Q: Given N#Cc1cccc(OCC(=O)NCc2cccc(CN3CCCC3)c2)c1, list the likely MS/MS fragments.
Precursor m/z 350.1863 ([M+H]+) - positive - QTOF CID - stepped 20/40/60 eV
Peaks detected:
DOMINANT (above 30% of base peak): m/z 350.1880
INTERMEDIATE (5-30%): m/z 102.0339 120.0811 132.0455 132.0811 222.0920 279.1137
Collision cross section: 172.9
